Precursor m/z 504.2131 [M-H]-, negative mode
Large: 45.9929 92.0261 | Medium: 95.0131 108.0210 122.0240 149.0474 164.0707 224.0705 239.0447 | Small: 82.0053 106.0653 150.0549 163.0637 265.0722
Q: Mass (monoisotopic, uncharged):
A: 505.2213
Q: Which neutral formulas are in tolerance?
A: C28H31N3O6 (-1.8 ppm), C29H27N7O2 (-4.4 ppm), C21H31ClF3N7O2 (+4.7 ppm); 127 CHNOPSFCl formulas within 5 ppm
Q: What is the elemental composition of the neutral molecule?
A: C28H31N3O6
Q: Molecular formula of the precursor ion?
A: C28H30N3O6-
Q: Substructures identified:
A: ester, methoxy, tertiary amine, nitro, benzene ring, piperidine
Q: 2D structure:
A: COC(=O)C1=C(C)NC(C)=C(C(=O)OC2CCCN(Cc3ccccc3)C2)C1c1cccc([N+](=O)[O-])c1
Q: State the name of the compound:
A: Benidipine
Q: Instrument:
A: Orbitrap ID-X
Q: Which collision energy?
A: NCE 60
